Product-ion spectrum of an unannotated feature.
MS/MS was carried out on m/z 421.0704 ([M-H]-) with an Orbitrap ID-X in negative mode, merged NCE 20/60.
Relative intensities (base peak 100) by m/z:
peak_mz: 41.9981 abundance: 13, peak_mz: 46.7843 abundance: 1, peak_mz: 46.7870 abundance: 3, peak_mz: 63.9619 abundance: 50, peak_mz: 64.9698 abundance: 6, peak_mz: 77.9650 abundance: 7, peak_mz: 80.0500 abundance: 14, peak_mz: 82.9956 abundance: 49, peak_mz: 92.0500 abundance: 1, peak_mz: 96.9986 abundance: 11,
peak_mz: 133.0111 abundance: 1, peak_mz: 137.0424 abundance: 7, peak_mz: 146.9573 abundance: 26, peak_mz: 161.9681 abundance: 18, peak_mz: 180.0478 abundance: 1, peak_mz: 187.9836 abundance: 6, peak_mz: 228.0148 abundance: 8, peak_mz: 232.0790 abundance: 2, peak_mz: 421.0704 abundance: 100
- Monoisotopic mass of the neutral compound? 422.0793
- Ion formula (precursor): C19H21N2O3S3-
- Major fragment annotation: 146.9573 C4H3O2S2-; 82.9956 C4H3S-; 63.9619 O2S-
- Mass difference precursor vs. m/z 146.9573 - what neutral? C15H18N2OS
- Key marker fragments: 41.9981 = cyanate
- What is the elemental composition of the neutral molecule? C19H22N2O3S3
- Compound: N-[2-(4,5,6,7-TETRAHYDRO-1-BENZOTHIOPHENE-2-CARBONYL)-2-AZABICYCLO[2.2.1]HEPTAN-5-YL]THIOPHENE-2-SULFONAMIDE
- Output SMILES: c1c(C(=O)N2CC3CC2CC3NS(=O)(=O)c2cccs2)sc2c1CCCC2
